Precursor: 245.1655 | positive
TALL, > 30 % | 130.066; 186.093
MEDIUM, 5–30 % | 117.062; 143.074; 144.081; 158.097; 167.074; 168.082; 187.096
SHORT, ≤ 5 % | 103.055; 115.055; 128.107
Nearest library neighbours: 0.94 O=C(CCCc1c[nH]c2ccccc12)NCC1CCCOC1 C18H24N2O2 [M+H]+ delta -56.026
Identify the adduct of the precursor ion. [M+H]+
Candidate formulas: C15H20N2O (+2.7 ppm), C13H25O2P (-4.1 ppm), C14H25ClO (-4.8 ppm); 6 CHNOPSFCl formulas within 10 ppm
Which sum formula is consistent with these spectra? C15H20N2O
2D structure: CC(C)NC(=O)CCCc1c[nH]c2ccccc12
Instrument: Bruker timsTOF Pro 2
Which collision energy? stepped 20/40/60 eV
Collision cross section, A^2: 156.7
